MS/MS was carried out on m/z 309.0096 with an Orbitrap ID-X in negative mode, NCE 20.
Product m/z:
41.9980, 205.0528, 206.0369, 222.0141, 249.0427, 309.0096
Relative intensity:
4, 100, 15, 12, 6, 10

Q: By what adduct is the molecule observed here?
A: [M-H]-
Q: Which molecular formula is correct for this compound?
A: C13H11ClN2O3S
Q: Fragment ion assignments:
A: 41.9980 CNO-
Q: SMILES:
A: CC(=NCc1cccc(Cl)c1)c1c(O)sc(=O)[nH]c1=O
